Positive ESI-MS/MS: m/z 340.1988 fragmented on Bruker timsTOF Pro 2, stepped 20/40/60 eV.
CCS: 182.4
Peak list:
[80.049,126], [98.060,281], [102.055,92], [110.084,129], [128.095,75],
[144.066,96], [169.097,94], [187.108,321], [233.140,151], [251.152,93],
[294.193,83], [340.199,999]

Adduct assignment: [M+H]+
Give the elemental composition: C15H25N5O4
List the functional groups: carboxylic acid; alcohol; tertiary amine; pyrrolidine; pyrazole
Assigned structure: OC(=O)CN(C)C1CN(CC(=O)N=c2cc[nH]n2CCC)CC1O
